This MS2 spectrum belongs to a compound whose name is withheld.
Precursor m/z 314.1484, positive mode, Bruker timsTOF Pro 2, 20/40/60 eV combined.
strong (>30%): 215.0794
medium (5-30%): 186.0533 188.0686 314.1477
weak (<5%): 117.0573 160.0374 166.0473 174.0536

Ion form [M+H]+; neutral M computed as 314.1484 - 1.0073 = 313.1411.
Formula: C15H18F3N3O, +3.0 ppm, RDBE 7 (one of 34 candidates at 10 ppm).
Proposed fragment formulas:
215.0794 C10H10F3N2+, loss of C5H9NO
188.0686 C9H9F3N+, loss of C6H10N2O
186.0533 C9H7F3N+, loss of C6H12N2O
174.0536 C8H7F3N+, loss of C7H12N2O
117.0573 C8H7N+, loss of C7H12F3N2O
Putative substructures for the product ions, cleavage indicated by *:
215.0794 *CN1CCc2ncc(C(F)(F)F)cc2C1
188.0686 *CCc1ncc(C(F)(F)F)cc1C*
186.0533 *CCc1ncc(C(F)(F)F)cc1C*
Hence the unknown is O=C(CN1CCc2ncc(C(F)(F)F)cc2C1)NCC1CC1, corresponding to C15H18F3N3O.
